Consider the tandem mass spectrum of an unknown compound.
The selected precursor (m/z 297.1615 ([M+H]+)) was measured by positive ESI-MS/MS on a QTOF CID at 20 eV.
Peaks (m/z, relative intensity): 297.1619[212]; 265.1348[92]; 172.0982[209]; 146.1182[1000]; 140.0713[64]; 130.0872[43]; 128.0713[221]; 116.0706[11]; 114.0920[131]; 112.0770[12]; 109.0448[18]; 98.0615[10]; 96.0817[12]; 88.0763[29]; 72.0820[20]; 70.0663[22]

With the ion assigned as [M+H]+, the free molecule has mass 297.1615 - 1.0073 = 296.1542.
Mass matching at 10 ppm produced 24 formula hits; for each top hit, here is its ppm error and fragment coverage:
C12H22F2N2O4 -1.8 ppm, 87%
C15H21FN2O3 +2.0 ppm, 97%
C18H20N2O2 +5.9 ppm, 85%
C10H24N4O4S +8.1 ppm, 92%
C12H25FN2O3S -9.3 ppm, 87%
best_formula=C15H21FN2O3 ppm_error=+2.0 rdbe=6
Main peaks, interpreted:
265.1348 C14H18FN2O2+, loss of methanol (CH4O)
172.0982 C8H14NO3+, loss of C7H8FN
146.1182 C7H16NO2+, loss of C8H6FNO
130.0872 C6H12NO2+, loss of C9H10FNO
128.0713 C6H10NO2+, loss of C9H12FNO
114.0920 C6H12NO+, loss of C9H10FNO2
Confirmed: COCC1CN(C(=O)NCc2cccc(F)c2)CC(C)O1 (C15H21FN2O3).
